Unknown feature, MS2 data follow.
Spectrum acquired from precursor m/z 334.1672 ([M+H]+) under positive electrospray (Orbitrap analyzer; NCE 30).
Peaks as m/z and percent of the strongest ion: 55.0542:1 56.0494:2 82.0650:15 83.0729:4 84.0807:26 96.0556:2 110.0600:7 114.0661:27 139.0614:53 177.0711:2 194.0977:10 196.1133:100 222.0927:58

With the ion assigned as [M+H]+, the free molecule has mass 334.1672 - 1.0073 = 333.1599.
5 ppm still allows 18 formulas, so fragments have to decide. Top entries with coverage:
C16H20FN5O2 -0.5 ppm, 100%
C11H21ClFN9 +2.0 ppm, 89%
C11H23N7O3S +4.8 ppm, 99%
m/z 177.0711 is explained by C16H20FN5O2 as C11H10FO+; no subformula of C11H23N7O3S matches it.
C16H20FN5O2 accounts for the largest share of fragment intensity and is selected (-0.5 ppm, RDBE 9).
With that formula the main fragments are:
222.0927 C12H13FNO2+, loss of C4H8N4
196.1133 C11H15FNO+, loss of C5H6N4O
194.0977 C11H13FNO+, loss of C5H8N4O
139.0614 C5H7N4O+, loss of C11H14FNO
110.0600 C6H8NO+, loss of C10H13FN4O
84.0807 C5H10N+, loss of C11H11FN4O2
82.0650 C5H8N+, loss of C11H13FN4O2
Product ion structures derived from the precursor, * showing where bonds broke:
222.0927 *C(=O)N1CCCC1COc1ccc(F)cc1
196.1133 *N1CCCC1COc1ccc(F)cc1
194.0977 *N1CCCC1COc1ccc(F)cc1
139.0614 *C(=O)NCc1ncn(C)n1
Identified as Fc1ccc(OCC2CCCN2C(=O)NCc2ncn(C)n2)cc1 (molecular formula C16H20FN5O2).
